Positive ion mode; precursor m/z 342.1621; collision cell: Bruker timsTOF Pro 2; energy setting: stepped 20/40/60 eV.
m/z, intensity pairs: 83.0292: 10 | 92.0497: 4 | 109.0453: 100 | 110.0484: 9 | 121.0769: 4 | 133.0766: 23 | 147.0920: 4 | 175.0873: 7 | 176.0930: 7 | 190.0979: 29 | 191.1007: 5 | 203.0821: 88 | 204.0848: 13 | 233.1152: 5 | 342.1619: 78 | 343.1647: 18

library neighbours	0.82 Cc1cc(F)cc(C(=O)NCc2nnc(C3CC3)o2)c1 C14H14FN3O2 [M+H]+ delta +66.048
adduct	[M+H]+
formula	C19H20FN3O2
fragments	203.0821 C11H11N2O2+, 190.0979 C10H12N3O+, 109.0453 C7H6F+
diagnostic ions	109.0453 = fluorobenzyl
rdbe	11
smiles	CN(Cc1ccccc1F)C(=O)c1ccc2c(c1)NC(=O)CCN2C
name	N-[(2-fluorophenyl)methyl]-N,1-dimethyl-4-oxo-2,3,4,5-tetrahydro-1H-1,5-benzodiazepine-7-carboxamide
